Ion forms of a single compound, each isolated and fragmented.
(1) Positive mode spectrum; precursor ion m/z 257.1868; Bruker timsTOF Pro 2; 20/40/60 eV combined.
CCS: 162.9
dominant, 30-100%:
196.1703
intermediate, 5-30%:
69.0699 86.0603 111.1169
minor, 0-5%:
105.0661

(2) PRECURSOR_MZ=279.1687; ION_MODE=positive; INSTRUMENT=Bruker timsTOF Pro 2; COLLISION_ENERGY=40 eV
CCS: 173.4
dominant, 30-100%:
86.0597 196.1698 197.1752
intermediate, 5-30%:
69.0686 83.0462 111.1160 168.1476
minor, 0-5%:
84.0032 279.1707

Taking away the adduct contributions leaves 256.1795 from 257.1868 as [M+H]+, 256.1795 from 279.1687 as [M+Na]+.
{"formula": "C13H24N2O3", "fragments": "from the [M+Na]+ precursor, 196.1698 C12H22NO+, 168.1476 C11H20O+, 111.1160 C8H15+, 86.0597 C4H8NO+, 69.0686 C5H9+", "smiles": "CC1(C)CCCCC1CC(=O)NCCOC(N)=O"}
